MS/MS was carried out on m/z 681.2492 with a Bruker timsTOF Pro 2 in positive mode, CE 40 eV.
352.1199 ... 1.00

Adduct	[2M+Na]+
Formula	C15H23NO5S
Fragments	352.1199 C15H23NNaO5S+
